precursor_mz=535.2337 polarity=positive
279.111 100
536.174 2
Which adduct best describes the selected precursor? [2M+Na]+
Composition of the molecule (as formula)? C15H16N2O2
Which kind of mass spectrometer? Bruker timsTOF Pro 2
CE: stepped 20/40/60 eV
